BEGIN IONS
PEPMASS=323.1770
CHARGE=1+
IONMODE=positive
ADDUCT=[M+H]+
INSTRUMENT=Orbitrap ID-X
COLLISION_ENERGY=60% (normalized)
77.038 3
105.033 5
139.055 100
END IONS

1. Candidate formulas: C19H27ClO2 (-0.7 ppm), C17H23FN2O3 (+1.4 ppm), C14H24F2N2O4 (-2.1 ppm), C12H27ClN6S (-2.9 ppm), C16H28ClFO3 (-4.3 ppm); 14 CHNOPSFCl formulas within 5 ppm
2. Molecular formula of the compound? C17H23FN2O3
3. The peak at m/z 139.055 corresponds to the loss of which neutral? C9H16N2O2
4. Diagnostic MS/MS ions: 77.038 = phenyl
5. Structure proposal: COc1ccc(CN2CCOC(C(=O)N3CCCC3)C2)cc1F
